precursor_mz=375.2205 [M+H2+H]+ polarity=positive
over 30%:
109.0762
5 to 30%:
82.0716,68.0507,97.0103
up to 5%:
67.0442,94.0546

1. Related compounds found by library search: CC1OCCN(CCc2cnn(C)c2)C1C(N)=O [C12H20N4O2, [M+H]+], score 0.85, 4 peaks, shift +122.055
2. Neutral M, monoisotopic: 372.1984
3. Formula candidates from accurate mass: C17H26F2N4O3 (+0.7 ppm), C11H28N6O8 (+1.9 ppm), C20H28N4OS (-2.2 ppm), C20H33FOS2 (+5.1 ppm), C14H30ClFN4O4 (+9.7 ppm); 60 CHNOPSFCl formulas within 10 ppm
4. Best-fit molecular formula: C20H28N4OS
5. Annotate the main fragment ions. 109.0762 C6H9N2+; 97.0103 C5H5S+; 68.0507 C4H6N+
6. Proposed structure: CC(=O)N(Cc1ccsc1)C1CC12CCN(Cc1cn(C)nc1C)CC2
7. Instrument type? Bruker timsTOF Pro 2
8. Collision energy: 60 eV
9. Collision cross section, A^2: 197.9
